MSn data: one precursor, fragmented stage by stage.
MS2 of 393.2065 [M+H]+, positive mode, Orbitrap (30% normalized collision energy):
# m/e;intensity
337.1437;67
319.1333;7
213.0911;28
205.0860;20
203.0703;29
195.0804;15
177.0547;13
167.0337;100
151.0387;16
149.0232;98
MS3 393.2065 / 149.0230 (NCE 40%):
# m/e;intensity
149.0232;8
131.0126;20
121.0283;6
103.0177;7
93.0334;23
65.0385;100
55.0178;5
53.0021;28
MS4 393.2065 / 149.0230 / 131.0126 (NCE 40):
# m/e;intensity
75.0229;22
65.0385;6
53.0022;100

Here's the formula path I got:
C25H29O4+, minus C17H24O gives C8H5O3+, minus H2O gives C8H3O2+
Candidate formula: C25H28O4. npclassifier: Shikimates and Phenylpropanoids / Flavonoids / Flavanones. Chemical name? Glabrol. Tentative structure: CC(C)=CCc1cc(C2CC(=O)c3ccc(O)c(CC=C(C)C)c3O2)ccc1O. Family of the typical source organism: Fabaceae.
